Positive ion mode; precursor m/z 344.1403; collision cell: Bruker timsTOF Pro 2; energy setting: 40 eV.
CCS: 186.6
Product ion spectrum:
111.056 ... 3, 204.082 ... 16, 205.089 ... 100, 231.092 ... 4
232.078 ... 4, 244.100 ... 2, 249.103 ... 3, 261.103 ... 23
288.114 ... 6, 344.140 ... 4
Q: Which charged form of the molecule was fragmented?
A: [M+H]+
Q: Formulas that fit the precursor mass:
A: C10H22FN5O5S (+1.3 ppm), C21H17N3O2 (+2.8 ppm), C9H23FN7O2PS (-7.4 ppm), C13H24ClF2N3OS (+9.8 ppm); 61 CHNOPSFCl formulas within 10 ppm
Q: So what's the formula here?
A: C21H17N3O2
Q: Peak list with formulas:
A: 261.103 C17H13N2O+; 232.078 C16H10NO+; 231.092 C16H11N2+; 205.089 C15H11N+; 204.082 C15H10N+
Q: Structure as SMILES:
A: Cc1cc(CNC(=O)c2cc(-c3ccccc3)nc3ccccc23)no1
